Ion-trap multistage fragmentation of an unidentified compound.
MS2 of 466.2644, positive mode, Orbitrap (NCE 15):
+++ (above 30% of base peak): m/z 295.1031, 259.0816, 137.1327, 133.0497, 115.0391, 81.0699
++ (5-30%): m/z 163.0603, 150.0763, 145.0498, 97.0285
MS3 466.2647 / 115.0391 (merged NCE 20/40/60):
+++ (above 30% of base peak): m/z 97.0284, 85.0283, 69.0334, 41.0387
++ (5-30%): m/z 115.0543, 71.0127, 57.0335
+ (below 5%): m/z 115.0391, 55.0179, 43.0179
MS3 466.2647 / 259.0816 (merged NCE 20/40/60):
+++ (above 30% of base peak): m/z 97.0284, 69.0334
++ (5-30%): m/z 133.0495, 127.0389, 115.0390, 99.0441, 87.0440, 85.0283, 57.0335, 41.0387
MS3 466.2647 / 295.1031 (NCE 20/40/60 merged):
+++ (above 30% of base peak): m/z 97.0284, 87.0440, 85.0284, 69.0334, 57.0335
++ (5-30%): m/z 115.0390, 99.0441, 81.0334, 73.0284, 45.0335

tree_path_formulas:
C21H40NO10+, minus C16H33NO7 gives C5H7O3+
C21H40NO10+, minus C10H25NO3 gives C11H15O7+
C21H40NO10+, minus C10H21NO gives C11H19O9+
ADDUCT	[M+NH4]+
FORMULA	C21H36O10
CLASS	Prenol lipids / Terpene glycosides
NP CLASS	Terpenoids / Monoterpenoids
SMILES	CC(C)=CCCC(C)=CCOC1OC(COC2OCC(O)(CO)C2O)C(O)C(O)C1O
